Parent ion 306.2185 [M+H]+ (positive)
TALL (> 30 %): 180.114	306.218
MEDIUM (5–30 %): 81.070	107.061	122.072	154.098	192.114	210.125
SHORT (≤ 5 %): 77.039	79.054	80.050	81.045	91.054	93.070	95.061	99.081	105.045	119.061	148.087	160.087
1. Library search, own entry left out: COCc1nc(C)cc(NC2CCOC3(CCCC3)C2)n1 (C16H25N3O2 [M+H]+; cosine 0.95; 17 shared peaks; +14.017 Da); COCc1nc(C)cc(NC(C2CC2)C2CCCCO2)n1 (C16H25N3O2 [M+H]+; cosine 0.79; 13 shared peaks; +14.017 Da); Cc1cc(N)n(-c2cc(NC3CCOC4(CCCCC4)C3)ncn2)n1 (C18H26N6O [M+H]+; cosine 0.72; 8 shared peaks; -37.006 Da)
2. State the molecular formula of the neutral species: C17H27N3O2
3. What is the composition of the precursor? C17H28N3O2+
4. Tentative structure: C1CC(Nc2cc(C)nc(COC)n2)CC2(CCCCC2)O1
5. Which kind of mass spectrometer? Bruker timsTOF Pro 2
6. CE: stepped 20/40/60 eV
7. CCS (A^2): 182.9
